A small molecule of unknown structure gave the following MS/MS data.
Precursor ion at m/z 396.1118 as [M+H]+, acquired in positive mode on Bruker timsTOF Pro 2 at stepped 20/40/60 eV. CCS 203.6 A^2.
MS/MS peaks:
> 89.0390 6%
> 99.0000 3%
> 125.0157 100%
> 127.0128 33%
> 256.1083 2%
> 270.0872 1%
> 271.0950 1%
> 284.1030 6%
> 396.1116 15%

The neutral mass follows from [M+H]+ as 396.1118 - 1.0073 = 395.1045 Da.
Q: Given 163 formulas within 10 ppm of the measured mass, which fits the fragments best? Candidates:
C11H21N7O5S2 -0.1 ppm, 100%
C16H15F2N5O5 +1.0 ppm, 100%
C21H18ClN3O3 +2.2 ppm, 100%
Both C21H18ClN3O3 and C11H21N7O5S2 annotate the same product ions, yet the formula is C21H18ClN3O3 (+2.2 ppm, RDBE 14).
Breaking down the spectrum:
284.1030 C15H14N3O3+, loss of C6H5Cl
125.0157 C7H6Cl+, loss of C14H13N3O3; chlorobenzyl
89.0390 C7H5+, loss of C14H14ClN3O3
What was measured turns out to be Cc1cc(C(=O)Nc2ccc3c(c2)CCC(=O)N3Cc2ccc(Cl)cc2)on1, i.e. C21H18ClN3O3.
